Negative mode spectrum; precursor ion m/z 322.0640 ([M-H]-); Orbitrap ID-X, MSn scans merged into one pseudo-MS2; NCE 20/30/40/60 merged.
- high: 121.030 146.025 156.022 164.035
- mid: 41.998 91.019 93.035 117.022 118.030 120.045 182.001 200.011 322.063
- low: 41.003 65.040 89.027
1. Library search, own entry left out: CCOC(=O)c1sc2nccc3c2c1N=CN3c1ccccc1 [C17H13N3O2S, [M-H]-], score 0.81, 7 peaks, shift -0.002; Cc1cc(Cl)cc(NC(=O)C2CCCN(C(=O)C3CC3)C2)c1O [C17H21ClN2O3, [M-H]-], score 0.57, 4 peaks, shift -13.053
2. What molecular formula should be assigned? C16H15ClFNO3
3. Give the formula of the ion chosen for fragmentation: C16H14ClFNO3-
4. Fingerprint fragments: 41.998 = cyanate
5. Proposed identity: 4-FLUOROPHENETHYL 4-CHLORO-3-HYDROXYBENZYLCARBAMATE
6. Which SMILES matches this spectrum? O=C(NCc1ccc(Cl)c(O)c1)OCCc1ccc(F)cc1
